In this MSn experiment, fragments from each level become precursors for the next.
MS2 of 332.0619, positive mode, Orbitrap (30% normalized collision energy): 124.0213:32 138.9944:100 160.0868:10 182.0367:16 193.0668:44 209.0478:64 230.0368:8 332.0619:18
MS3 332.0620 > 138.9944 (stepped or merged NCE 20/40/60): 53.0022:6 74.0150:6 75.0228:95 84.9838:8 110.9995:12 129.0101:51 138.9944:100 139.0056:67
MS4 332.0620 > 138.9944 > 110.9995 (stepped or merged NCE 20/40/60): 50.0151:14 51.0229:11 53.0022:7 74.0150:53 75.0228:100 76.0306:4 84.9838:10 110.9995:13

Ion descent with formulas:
C16H15ClN3OS+ -(C9H11N3S)-> C7H4ClO+ -(CO)-> C6H4Cl+
adduct	[M+H]+
formula	C16H14ClN3OS
smiles	O=C(c1cccc(Cl)c1)N1CCN=C1SCc1cccnc1
